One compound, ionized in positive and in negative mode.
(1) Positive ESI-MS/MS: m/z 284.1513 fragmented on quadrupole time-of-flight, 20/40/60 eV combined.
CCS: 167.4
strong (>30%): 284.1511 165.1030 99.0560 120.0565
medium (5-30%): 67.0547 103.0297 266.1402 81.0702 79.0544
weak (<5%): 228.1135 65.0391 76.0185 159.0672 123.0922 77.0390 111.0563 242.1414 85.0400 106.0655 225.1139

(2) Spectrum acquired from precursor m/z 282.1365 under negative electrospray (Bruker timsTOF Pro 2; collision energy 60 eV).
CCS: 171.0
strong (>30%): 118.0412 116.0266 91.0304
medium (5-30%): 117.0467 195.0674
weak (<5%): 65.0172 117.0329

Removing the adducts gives 283.1440 from 284.1513 as [M+H]+, 283.1438 from 282.1365 as [M-H]-.
formula	C15H17N5O
fragments	from the [M-H]- precursor, 118.0412 C6H4N3-; 117.0467 C7H5N2-; 116.0266 C6H2N3-; 91.0304 C5H3N2-
smiles	Cc1nnc(CC2CCC(Nc3ccc(C#N)cn3)C2)o1
